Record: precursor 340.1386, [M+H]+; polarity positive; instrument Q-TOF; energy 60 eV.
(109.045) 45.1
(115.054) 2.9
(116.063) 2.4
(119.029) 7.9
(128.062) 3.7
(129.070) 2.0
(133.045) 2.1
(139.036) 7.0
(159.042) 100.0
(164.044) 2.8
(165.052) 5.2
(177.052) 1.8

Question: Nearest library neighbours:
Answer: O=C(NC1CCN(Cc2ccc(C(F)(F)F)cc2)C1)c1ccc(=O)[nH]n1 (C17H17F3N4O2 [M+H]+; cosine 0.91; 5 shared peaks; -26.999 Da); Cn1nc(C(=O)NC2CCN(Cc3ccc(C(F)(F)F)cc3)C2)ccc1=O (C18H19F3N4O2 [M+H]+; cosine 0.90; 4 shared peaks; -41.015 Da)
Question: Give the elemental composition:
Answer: C15H16F3N5O
Question: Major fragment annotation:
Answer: 159.042 C8H6F3+; 109.045 C7H6F+
Question: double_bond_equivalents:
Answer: 9
Question: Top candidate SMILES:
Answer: O=C(Cn1cnnn1)NCC1(c2cccc(C(F)(F)F)c2)CCC1
